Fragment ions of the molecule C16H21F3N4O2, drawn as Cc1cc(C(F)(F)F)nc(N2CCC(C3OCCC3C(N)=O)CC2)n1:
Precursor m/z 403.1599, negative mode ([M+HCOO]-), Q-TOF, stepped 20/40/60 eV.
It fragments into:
STRONG (over 30%) at m/z 176.0448 [C6H5F3N3-]; 357.1543 [C16H20F3N4O2-].
WEAK (up to 5%) at m/z 106.0416 [C5H4N3-]; 177.0347; 177.0430; 180.1047; 199.0557; 201.0477; 203.0840; 225.0330; 227.0277; 284.1758; 340.1455; 357.0924; 358.1453.
